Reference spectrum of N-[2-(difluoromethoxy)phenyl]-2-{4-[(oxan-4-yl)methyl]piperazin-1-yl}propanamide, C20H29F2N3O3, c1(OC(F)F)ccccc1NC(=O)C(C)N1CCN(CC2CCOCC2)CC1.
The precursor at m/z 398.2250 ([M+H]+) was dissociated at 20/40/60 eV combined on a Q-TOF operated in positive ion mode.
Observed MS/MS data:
84.081:9(C5H10N+) 99.081:6(C6H11O+) 111.092:3(C6H11N2+) 112.100:29(C6H12N2+) 154.123:3(C9H16NO+) 182.142:25(C10H18N2O+) 211.181:81(C12H23N2O+) 398.225:100(C20H30F2N3O3+)
CCS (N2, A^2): 190.5
